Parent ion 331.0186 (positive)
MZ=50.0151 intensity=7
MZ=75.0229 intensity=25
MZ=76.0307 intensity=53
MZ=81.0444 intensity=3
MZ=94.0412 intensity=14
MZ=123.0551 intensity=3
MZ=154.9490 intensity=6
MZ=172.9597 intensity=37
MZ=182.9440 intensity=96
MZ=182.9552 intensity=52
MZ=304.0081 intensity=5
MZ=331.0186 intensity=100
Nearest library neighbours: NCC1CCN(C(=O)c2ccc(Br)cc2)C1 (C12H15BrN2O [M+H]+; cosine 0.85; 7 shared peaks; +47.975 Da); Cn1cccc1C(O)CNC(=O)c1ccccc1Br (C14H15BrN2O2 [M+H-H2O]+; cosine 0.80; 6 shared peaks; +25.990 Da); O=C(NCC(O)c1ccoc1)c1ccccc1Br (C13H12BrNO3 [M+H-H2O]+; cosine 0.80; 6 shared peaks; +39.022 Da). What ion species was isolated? [M+H]+. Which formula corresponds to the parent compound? C14H11BrN4O. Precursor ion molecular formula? C14H12BrN4O+. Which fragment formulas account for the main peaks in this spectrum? 182.9440 C7H4BrO+; 154.9490 C6H4Br+; 76.0307 C6H4+; 75.0229 C6H3+. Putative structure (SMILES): Cc1cc2ncc(NC(=O)c3cccc(Br)c3)cn2n1. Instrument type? Orbitrap ID-X, MSn scans merged into one pseudo-MS2. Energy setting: merged NCE 20/40/45/60.
